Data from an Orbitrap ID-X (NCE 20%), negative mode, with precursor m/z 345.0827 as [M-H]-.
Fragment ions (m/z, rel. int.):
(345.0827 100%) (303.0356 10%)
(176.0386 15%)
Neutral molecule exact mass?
346.0900
Which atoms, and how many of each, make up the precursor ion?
C16H14FN4O2S-
Fragment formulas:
303.0356 C13H8FN4O2S-, 176.0386 C9H5FN2O-
Give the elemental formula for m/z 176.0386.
C9H5FN2O-
Which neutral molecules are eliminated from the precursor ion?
C3H6 (propene) to 303.0356
Deduce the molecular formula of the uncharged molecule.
C16H15FN4O2S
Total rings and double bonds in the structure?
11
What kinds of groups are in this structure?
amide; benzene ring; pyrazole; thiazole; aryl fluoride
Candidate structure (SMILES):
CCCOc1cn(-c2ccc(F)cc2)nc1C(=O)Nc1nccs1
